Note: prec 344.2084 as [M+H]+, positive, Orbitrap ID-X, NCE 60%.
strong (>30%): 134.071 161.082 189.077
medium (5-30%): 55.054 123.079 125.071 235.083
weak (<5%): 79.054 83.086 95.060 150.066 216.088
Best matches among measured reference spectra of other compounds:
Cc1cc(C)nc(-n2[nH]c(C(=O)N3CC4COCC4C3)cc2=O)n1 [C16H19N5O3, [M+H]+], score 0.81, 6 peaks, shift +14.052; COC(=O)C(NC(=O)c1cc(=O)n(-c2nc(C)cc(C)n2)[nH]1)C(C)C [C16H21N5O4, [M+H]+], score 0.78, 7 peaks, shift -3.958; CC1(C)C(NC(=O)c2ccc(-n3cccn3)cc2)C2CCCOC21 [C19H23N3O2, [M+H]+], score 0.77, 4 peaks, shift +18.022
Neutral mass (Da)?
343.2008
Provide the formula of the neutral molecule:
C18H25N5O2
What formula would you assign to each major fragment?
189.077 C9H9N4O+; 161.082 C8H9N4+; 134.071 C7H8N3+; 123.079 C6H9N3+; 55.054 C4H7+
Can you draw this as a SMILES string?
CCN(C(=O)c1cc(=O)n(-c2nc(C)cc(C)n2)[nH]1)C1CCCCC1
